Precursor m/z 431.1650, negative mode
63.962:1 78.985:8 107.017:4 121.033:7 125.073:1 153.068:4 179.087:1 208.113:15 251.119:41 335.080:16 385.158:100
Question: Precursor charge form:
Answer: [M+HCOO]-
Question: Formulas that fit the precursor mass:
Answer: C21H26N2O3S (+1.0 ppm), C16H27ClN6OS (+3.2 ppm), C13H23ClN10O2 (-6.7 ppm), C18H27F5OS (-9.0 ppm); 99 CHNOPSFCl formulas within 10 ppm
Question: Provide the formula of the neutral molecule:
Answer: C21H26N2O3S
Question: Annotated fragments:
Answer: 385.158 C21H25N2O3S-, 251.119 C16H15N2O-, 208.113 C15H14N-, 121.033 C4H9O2S-, 78.985 CH3O2S-
Question: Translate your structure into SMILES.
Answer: CC(C)S(=O)(=O)CCNC(=O)N1Cc2ccccc2C(c2ccccc2)C1
Question: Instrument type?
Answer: Bruker timsTOF Pro 2
Question: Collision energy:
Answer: stepped 20/40/60 eV
Question: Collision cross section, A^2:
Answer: 202.6
